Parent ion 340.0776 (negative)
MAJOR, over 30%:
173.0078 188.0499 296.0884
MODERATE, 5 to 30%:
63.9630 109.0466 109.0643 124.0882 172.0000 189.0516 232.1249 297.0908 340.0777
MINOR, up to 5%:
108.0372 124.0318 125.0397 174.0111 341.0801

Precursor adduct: [M-H]-
So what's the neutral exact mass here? 341.0846
Possible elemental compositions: C14H16FN3O4S (+0.9 ppm), C17H13ClFN5 (+1.5 ppm), C14H13F2N3O5 (+7.5 ppm), C10H17F5NO4P (+9.8 ppm); 84 CHNOPSFCl formulas within 10 ppm
Chemical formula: C14H16FN3O4S
Canonical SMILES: CCc1nn(C)cc1NS(=O)(=O)c1cc(F)c(C)c(C(=O)O)c1
Molecule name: 5-[(3-ethyl-1-methyl-1H-pyrazol-4-yl)sulfamoyl]-3-fluoro-2-methylbenzoic acid
Which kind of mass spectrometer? Bruker timsTOF Pro 2
Which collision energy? stepped 20/40/60 eV
Collision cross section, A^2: 172.5
